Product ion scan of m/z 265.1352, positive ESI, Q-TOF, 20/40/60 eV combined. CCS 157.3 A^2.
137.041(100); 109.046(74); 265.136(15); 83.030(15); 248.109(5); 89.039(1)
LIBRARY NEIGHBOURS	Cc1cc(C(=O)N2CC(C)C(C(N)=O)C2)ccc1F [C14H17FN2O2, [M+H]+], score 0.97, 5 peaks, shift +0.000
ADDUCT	[M+H]+
NEUTRAL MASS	264.1274
FORMULA	C14H17FN2O2
NEUTRAL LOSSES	H3N (ammonia) to 248.109
SMILES	Fc1ccc(C)c(C(=O)N2CC(C)C(C(N)=O)C2)c1
